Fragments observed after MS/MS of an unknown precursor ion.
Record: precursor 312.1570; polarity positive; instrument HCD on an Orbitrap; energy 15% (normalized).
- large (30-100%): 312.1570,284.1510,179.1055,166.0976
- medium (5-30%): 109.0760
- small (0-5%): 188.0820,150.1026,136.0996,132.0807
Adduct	[M+H]+
Formula	C15H17N7O
Groups	amide; benzene ring; pyrazole
Smiles	Cc1cc(C)n(CCNC(=O)c2nnn(-c3ccccc3)n2)n1
